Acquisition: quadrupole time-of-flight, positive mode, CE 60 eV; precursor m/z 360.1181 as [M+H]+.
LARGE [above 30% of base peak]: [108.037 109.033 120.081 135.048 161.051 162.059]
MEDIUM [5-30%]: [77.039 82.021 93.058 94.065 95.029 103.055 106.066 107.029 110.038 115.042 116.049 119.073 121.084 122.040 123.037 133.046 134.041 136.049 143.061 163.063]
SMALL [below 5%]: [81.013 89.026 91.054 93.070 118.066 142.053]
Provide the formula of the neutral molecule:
C18H18FN3O2S
Structure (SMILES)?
CC(C)c1ccccc1NS(=O)(=O)c1cnn(-c2ccccc2F)c1
